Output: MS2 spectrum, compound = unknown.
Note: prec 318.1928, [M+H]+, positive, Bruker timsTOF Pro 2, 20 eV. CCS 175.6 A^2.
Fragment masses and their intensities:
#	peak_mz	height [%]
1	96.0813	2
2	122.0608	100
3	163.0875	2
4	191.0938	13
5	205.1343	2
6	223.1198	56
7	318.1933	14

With [M+H]+ as the ion type, we get M = 318.1928 - 1.0073 = 317.1855.
Exam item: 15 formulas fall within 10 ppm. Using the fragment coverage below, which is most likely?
C16H23N5O2 +1.1 ppm, 100%
C13H24FN5O3 -2.5 ppm, 100%
C11H24ClN9 +3.8 ppm, 100%
Both C16H23N5O2 and C11H24ClN9 annotate the same product ions, yet the formula is C16H23N5O2 (+1.1 ppm, RDBE 8).
Annotated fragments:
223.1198 C10H15N4O2+, loss of C6H9N
191.0938 C9H11N4O+, loss of C7H13NO
122.0608 C7H8NO+, loss of C9H16N4O
Substructures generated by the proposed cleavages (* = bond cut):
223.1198 *C(=O)N1CCCCC1c1nc(COC)n[nH]1
191.0938 *Cc1n[nH]c(C2CCCCN2C(*)=O)n1
122.0608 *C(=O)c1ccc(C)n1C
We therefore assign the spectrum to COCc1n[nH]c(C2CCCCN2C(=O)c2ccc(C)n2C)n1, a compound of formula C16H23N5O2.
